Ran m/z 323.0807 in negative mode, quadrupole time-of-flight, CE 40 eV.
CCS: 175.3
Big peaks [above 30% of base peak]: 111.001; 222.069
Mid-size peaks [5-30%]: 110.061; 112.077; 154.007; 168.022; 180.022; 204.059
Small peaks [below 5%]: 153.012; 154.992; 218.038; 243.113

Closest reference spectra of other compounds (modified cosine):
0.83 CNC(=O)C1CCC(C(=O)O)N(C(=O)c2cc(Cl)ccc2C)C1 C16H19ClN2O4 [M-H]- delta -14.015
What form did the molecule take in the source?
[M-H]-
Formula:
C15H17ClN2O4
What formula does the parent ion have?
C15H16ClN2O4-
Functional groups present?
carboxylic acid; amide; benzene ring; piperidine; aryl chloride
Proposed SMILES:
CNC(=O)C1CCC(C(=O)O)N(C(=O)c2ccc(Cl)cc2)C1
